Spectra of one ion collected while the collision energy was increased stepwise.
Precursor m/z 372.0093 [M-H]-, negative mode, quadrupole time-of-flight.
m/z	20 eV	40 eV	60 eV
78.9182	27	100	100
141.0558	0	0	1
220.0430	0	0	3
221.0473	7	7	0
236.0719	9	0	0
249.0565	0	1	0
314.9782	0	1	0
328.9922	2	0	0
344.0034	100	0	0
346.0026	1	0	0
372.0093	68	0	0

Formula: C15H12BrN5O2
Smiles: COc1ccc(C(=O)Nc2cccc(-c3nnn[nH]3)c2)c(Br)c1
